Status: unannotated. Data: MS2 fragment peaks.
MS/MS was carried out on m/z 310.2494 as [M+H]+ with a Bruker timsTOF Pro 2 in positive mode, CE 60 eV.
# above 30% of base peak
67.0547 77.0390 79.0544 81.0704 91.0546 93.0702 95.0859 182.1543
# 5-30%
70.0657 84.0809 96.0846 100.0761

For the [M+H]+ case the neutral comes to 310.2494 - 1.0073 = 309.2421 Da.
Searched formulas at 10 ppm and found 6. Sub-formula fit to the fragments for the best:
C10H31N9S -0.6 ppm, 8%
C17H31N3O2 +1.6 ppm, 97%
C12H32ClN7 +4.4 ppm, 0%
C10H28FN9O +6.6 ppm, 18%
C15H30F3N3 +9.5 ppm, 8%
We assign C17H31N3O2, which fits the MS/MS peaks best (+1.6 ppm; RDBE = 4).
With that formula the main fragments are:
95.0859 C7H11+, loss of C10H21N3O2
93.0702 C7H9+, loss of C10H23N3O2
91.0546 C7H7+, loss of C10H25N3O2
79.0544 C6H7+, loss of C11H25N3O2
77.0390 C6H5+, loss of C11H27N3O2
What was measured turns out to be CN1CCN(C(=O)CN(C)CC2CCC3(CCCC3)O2)CC1, i.e. C17H31N3O2.
